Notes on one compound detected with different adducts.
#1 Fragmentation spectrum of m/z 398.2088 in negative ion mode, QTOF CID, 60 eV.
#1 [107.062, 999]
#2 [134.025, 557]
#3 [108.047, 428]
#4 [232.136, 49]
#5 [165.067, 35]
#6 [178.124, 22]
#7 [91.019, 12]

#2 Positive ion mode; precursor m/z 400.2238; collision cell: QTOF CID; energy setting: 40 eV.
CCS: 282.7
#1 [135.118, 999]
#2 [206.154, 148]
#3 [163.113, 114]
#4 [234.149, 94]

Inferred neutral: 399.2161 from 398.2088 as [M-H]-, 399.2165 from 400.2238 as [M+H]+
FORMULA: C22H29N3O4
FRAGMENTS: from the [M-H]- precursor, 232.136 C14H18NO2-, 165.067 C8H9N2O2-, 134.025 C7H4NO2-, 108.047 C6H6NO-
SMILES: CC(NC(=O)C12CC3CC(CC(C3)C1)C2)C(=O)Nc1cccc(OCC(N)=O)c1
